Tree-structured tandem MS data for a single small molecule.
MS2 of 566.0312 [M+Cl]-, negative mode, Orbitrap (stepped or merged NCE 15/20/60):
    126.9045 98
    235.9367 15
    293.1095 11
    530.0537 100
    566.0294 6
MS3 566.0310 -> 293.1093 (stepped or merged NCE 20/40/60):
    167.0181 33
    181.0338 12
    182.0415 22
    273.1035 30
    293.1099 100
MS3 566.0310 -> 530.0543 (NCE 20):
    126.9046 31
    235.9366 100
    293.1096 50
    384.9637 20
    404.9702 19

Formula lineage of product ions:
C21H21ClF3IN3O2- -(ClH)-> C21H20F3IN3O2-
What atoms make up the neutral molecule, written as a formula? C21H21F3IN3O2. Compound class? Benzene and substituted derivatives / Benzoic acids and derivatives. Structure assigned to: Cobimetinib. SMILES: Fc1c(F)ccc(C(=O)N2CC(O)(C3CCCCN3)C2)c1Nc1ccc(I)cc1F.
